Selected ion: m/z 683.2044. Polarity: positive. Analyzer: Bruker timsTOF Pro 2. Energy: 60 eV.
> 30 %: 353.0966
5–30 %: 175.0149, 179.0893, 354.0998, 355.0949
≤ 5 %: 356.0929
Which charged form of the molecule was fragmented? [2M+Na]+
If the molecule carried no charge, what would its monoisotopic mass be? 330.1072
What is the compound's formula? C14H22N2O3S2
Identify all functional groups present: amide; sulfonamide; thiophene
Molecular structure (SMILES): CNS(=O)(=O)CC(=O)NCc1cc2c(s1)CCC(C)(C)C2
